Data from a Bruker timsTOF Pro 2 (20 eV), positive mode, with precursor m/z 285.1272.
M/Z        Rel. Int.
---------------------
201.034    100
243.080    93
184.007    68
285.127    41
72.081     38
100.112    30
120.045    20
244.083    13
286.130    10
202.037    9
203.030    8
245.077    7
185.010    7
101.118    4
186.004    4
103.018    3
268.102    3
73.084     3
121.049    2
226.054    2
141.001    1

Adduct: [M+H]+
Neutral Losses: C3H6 (propene) to 243.080
Formula: C13H20N2O3S
Smiles: CCCN(CCC)S(=O)(=O)c1ccc(C(N)=O)cc1
Name: 4-(dipropylsulfamoyl)benzamide
